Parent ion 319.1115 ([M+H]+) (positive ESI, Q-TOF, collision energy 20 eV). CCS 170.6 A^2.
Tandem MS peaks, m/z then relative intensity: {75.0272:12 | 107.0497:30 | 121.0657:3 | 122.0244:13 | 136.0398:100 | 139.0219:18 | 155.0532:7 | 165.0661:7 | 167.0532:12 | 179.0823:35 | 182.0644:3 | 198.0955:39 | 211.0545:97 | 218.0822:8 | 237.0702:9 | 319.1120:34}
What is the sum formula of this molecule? C16H18N2O3S. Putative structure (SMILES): COc1ncccc1C(=O)N1CCSCC1c1ccc(C)o1.
